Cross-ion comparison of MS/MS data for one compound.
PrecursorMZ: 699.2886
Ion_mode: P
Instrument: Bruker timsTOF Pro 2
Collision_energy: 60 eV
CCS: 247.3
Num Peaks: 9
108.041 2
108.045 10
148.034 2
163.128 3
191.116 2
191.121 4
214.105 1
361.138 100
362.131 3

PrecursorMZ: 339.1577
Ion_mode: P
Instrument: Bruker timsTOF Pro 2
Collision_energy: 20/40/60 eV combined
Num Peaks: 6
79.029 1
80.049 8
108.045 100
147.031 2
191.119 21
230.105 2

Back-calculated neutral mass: 338.1497 from 699.2886 as [2M+Na]+, 338.1504 from 339.1577 as [M+H]+.
1. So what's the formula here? C17H18N6O2
2. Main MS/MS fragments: from the [M+H]+ precursor, 191.119 C11H15N2O+; 108.045 C6H6NO+; 80.049 C5H6N+
3. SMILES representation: C(=O)(c1cccn1C)N1CCCCC1c1nc(-c2ncccn2)no1
4. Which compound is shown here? 2-{5-[1-(1-methyl-1H-pyrrole-2-carbonyl)piperidin-2-yl]-1,2,4-oxadiazol-3-yl}pyrimidine
